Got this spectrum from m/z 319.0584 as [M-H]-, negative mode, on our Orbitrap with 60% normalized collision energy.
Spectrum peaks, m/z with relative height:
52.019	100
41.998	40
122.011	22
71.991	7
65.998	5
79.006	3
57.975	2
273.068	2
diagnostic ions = 41.998 = cyanate
formula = C15H16N2O2S2
rdbe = 9
smiles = O=C(Nc1onc2c1CSC2)C1(c2cccs2)CCCC1
